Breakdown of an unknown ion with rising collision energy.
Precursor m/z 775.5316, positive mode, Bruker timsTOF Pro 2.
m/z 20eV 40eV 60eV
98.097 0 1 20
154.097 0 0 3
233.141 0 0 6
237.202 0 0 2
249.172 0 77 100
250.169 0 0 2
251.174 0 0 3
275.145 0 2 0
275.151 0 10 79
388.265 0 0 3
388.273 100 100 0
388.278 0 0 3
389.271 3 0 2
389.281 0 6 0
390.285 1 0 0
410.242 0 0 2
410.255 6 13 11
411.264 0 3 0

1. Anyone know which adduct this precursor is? [2M+H]+
2. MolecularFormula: C21H33N5O2
3. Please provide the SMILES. CC(=O)N(Cc1cncnc1)C1CCCN(C(=O)NC2CCC(C)CC2)CC1
4. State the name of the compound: 4-{N-[(pyrimidin-5-yl)methyl]acetamido}-N-[(1r,4r)-4-methylcyclohexyl]azepane-1-carboxamide
